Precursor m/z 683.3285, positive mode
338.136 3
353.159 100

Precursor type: [2M+Na]+. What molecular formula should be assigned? C17H22N4O3. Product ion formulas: 353.159 C17H22N4NaO3+. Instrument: Bruker timsTOF Pro 2. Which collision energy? stepped 20/40/60 eV. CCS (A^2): 271.2.
